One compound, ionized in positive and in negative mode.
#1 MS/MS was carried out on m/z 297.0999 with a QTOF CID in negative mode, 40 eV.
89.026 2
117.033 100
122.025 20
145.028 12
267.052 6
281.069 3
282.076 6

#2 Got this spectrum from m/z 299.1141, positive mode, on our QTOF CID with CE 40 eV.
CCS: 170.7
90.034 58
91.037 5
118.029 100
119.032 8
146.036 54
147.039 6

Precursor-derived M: 298.1072 from 297.0999 as [M-H]-, 298.1068 from 299.1141 as [M+H]+.
Q: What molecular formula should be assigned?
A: C15H14N4O3
Q: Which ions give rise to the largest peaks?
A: from the [M-H]- precursor, 282.076 C14H10N4O3-; 267.052 C13H7N4O3-; 117.033 C8H5O-
Q: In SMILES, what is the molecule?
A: COc1ccc(NC(=O)c2ccc3[nH]nnc3c2)c(OC)c1
Q: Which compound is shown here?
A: N-(2,4-dimethoxyphenyl)-1H-1,2,3-benzotriazole-5-carboxamide
